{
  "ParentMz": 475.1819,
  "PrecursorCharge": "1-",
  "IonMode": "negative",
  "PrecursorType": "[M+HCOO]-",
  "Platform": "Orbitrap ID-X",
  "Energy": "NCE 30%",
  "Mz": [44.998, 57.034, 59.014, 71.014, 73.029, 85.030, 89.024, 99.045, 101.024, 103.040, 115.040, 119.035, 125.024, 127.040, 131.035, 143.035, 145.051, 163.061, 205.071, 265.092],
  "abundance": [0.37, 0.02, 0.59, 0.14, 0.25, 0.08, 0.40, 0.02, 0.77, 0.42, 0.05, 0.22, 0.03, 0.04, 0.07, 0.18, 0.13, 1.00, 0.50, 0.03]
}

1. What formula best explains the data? C20H30O10
2. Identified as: 2-Phenylethyl D-rutinoside
3. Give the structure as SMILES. CC1OC(OCC2OC(OCCc3ccccc3)C(O)C(O)C2O)C(O)C(O)C1O
